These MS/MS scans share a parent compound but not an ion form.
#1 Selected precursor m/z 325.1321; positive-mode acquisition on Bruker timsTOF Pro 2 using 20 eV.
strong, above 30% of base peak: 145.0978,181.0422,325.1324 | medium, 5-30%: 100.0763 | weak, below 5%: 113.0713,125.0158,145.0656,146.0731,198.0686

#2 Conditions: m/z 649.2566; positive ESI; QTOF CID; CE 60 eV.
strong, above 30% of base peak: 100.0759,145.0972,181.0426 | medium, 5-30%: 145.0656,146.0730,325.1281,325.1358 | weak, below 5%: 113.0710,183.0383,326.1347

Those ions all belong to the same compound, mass 324.1248 from 325.1321 as [M+H]+, 324.1247 from 649.2566 as [2M+H]+.
Question: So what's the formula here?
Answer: C16H21ClN2O3
Question: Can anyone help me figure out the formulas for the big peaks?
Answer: from the [2M+H]+ precursor, 181.0426 C10H10ClO+, 145.0972 C6H13N2O2+, 145.0656 C10H9O+, 113.0710 C5H9N2O+, 100.0759 C5H10NO+
Question: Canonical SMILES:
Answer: COC1CNC(C(=O)NC2CCCOc3c(Cl)cccc32)C1
